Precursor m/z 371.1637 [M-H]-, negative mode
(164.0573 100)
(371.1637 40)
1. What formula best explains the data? C18H21FN6O2
2. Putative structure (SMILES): Cn1ncc2c(=O)[nH]c(NCC(c3ccc(F)cc3)N3CCOCC3)nc21
3. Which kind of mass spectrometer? Orbitrap ID-X
4. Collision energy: 20% (normalized)
